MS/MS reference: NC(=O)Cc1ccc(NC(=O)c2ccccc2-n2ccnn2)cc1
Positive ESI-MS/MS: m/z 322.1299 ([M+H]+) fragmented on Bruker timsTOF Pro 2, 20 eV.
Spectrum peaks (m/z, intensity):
strong (>30%): 144.0448 172.0512 294.1240
medium (5-30%): 116.0497 249.1032
CCS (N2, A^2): 166.9
